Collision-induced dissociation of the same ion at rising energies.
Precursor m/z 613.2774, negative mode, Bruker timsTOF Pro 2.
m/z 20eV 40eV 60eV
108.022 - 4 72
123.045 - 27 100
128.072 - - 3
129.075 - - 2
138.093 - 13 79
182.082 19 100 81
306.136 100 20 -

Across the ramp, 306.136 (C16H20NO5-) is the base peak at the low end and 123.045 (C7H7O2-) at the high end.
{"adduct": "[2M-H]-", "fragments": "306.136 C16H20NO5-; 182.082 C9H12NO3-; 138.093 C8H12NO-; 123.045 C7H7O2-; 108.022 C6H4O2-", "formula": "C16H21NO5", "smiles": "COc1ccccc1OCCC(=O)N1CCCC(C(=O)O)C1"}
